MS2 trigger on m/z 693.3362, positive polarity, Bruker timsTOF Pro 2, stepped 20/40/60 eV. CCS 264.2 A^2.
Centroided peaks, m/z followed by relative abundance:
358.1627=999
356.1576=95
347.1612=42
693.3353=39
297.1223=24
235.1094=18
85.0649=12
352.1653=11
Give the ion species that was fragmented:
[2M+Na]+
Best-fit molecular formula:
C18H25NO5
Assign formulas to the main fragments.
358.1627 C18H25NNaO5+
What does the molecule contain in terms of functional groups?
carboxylic acid; amide; methoxy; benzene ring
Canonical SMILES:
COC1CCCCC1NC(=O)c1cc(C)c(OCC(=O)O)c(C)c1
